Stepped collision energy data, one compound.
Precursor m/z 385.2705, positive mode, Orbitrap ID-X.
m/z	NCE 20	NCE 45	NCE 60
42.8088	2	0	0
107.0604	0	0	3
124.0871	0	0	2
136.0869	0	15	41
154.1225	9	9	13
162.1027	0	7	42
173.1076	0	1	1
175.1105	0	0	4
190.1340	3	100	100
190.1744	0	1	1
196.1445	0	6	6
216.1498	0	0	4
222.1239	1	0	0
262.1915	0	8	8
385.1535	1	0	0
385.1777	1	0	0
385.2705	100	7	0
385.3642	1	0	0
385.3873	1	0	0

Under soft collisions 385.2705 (C21H33N6O+) leads; under hard collisions 190.1340 (C11H16N3+) leads.
Name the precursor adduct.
[M+H]+
Best-fit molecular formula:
C21H32N6O
Q: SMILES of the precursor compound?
CCc1cc(N2CCCC(Nc3cc(COC)nc(C(C)(C)C)n3)C2)ncn1
